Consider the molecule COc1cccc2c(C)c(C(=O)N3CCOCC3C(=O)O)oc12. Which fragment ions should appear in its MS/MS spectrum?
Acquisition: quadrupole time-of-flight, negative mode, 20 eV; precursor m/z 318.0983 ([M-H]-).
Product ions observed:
[161.061,100] = C10H9O2-; [205.051,98]; [318.099,14] = C16H16NO6-; [133.066,12] = C9H9O-; [274.107,2] = C15H16NO4-
Collision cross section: 173.6
